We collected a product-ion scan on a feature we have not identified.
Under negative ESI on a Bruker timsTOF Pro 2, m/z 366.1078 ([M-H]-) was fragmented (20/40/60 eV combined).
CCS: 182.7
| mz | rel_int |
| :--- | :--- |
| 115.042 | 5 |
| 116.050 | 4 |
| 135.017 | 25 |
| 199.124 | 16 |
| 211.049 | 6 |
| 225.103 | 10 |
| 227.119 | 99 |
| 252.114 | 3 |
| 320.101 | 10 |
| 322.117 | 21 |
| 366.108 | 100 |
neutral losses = CO2 (carbon dioxide) to 322.117, CH2O2 (formic acid (or H2O + CO)) to 320.101
formula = C17H16F3N3O3
groups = carboxylic acid, amide, benzene ring, piperidine, pyrazole, trifluoromethyl
smiles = O=C(O)C1CCCCN1C(=O)c1cccc(-n2ccc(C(F)(F)F)n2)c1
